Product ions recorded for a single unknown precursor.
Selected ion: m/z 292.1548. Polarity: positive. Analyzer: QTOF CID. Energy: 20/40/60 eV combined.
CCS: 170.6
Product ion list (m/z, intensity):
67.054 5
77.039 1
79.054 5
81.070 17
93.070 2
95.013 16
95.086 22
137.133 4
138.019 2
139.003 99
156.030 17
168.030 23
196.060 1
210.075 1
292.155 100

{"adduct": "[M+H]+", "formula": "C16H21NO4", "smiles": "C1(C2CCCCC2)CCCN1C(=O)c1ccc(C(=O)O)o1", "name": "5-(2-cyclohexylpyrrolidine-1-carbonyl)furan-2-carboxylic acid"}
